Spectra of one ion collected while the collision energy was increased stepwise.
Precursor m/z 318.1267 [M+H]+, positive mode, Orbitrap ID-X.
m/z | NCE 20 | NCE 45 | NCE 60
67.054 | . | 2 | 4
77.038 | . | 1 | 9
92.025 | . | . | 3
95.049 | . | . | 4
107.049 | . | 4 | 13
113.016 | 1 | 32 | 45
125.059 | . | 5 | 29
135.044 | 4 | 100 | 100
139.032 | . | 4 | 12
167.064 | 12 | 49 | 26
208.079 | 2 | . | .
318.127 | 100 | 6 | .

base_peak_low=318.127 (C16H20N3O2S+); base_peak_high=135.044 (C8H7O2+)
Question: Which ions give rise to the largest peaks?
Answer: 167.064 C8H11N2S+, 139.032 C6H7N2S+, 135.044 C8H7O2+, 113.016 C4H5N2S+, 107.049 C7H7O+
Question: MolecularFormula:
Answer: C16H19N3O2S
Question: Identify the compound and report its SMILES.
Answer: COc1cccc(C(=O)NCC2CCCN2c2nccs2)c1
